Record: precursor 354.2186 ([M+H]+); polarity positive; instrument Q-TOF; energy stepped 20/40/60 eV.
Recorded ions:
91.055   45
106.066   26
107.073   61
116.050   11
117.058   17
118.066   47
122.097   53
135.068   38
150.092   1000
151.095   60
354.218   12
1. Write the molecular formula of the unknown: C21H27N3O2
2. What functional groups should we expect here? amide, methoxy, tertiary amine, benzene ring, pyridine, piperazine
3. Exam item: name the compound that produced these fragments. 1-{4-[(6-methoxy-2,4-dimethylpyridin-3-yl)methyl]piperazin-1-yl}-2-phenylethan-1-one
4. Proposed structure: COc1cc(C)c(CN2CCN(C(=O)Cc3ccccc3)CC2)c(C)n1
